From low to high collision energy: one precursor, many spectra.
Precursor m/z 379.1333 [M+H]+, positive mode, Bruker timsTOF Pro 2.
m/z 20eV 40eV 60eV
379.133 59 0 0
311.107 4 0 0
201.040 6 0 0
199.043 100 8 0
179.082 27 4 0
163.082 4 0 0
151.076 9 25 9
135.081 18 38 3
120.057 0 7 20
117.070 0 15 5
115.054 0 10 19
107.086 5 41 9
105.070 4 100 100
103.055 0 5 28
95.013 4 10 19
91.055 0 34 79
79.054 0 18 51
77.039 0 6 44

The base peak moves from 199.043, C9H11O3S+, at the lowest energy to 105.070, C8H9+, at the highest.
1. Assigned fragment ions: 199.043 C9H11O3S+, 179.082 C9H11N2O2+, 151.076 C9H11O2+, 135.081 C9H11O+, 120.057 C8H8O+, 117.070 C9H9+, 115.054 C9H7+, 107.086 C8H11+
2. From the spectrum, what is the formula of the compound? C18H22N2O5S
3. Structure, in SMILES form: COc1ccc(S(=O)(=O)N2CCN(C(=O)c3ccco3)CC2)c(C)c1C
